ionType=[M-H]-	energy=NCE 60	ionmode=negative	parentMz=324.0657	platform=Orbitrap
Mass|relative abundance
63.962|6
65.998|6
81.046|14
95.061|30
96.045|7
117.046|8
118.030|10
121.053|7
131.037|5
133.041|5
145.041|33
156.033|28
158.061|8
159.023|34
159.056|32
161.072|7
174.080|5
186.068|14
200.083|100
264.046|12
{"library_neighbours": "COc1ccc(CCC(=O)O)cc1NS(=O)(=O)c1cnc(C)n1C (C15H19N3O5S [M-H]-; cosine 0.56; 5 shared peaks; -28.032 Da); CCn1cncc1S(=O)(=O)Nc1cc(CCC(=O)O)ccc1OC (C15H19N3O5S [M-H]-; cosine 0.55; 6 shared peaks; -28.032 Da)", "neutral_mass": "325.0732", "formula": "C13H15N3O5S", "precursor_ion": "C13H14N3O5S-", "fragments": "264.046 C11H10N3O3S-, 159.023 C5H7N2O2S-, 118.030 C7H4NO-, 95.061 C5H7N2-, 81.046 C4H5N2-", "smiles": "COc1ccc(C(=O)O)c(NS(=O)(=O)c2cn(C)nc2C)c1"}
